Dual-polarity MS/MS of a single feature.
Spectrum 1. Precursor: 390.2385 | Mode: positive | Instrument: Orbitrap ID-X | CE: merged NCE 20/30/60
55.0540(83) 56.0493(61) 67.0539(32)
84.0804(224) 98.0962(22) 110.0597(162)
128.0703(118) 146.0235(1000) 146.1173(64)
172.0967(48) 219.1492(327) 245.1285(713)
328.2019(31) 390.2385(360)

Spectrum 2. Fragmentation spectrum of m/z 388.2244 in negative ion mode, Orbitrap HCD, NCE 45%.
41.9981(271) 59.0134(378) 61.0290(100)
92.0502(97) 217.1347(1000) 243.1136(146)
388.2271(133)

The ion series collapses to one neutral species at 389.2312 from 390.2385 as [M+H]+; 389.2317 from 388.2244 as [M-H]-.
Proposed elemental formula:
C21H31N3O4
For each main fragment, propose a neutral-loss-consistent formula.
from the [M+H]+ precursor, 245.1285 C14H17N2O2+, 219.1492 C13H19N2O+, 146.0235 C8H4NO2+, 110.0597 C6H8NO+, 84.0804 C5H10N+
Canonical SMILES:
O=C(Nc1ccc(C(=O)N2CCCCCC2)cc1)N1CCC(OCCO)CC1
